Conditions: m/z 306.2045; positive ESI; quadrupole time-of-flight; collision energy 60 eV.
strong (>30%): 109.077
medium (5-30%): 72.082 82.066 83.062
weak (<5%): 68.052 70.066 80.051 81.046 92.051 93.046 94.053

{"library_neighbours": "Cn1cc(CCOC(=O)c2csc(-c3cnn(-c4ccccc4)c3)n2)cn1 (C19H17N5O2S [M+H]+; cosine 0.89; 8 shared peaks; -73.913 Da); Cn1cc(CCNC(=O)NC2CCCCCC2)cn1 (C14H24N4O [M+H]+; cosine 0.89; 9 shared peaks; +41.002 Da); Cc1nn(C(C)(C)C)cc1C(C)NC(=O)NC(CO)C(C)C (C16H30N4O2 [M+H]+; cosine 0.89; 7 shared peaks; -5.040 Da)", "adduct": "[M+H]+", "candidate_formulas": "C14H23N7O (+2.7 ppm), C12H28N5O2P (-2.7 ppm), C16H29F2NS (-5.4 ppm); 14 CHNOPSFCl formulas within 10 ppm", "formula": "C14H23N7O", "groups": "tertiary amine, urea, pyrazole", "smiles": "c1(C(C)NC(=O)Nc2cnn(CCN(C)C)c2)cnn(C)c1"}
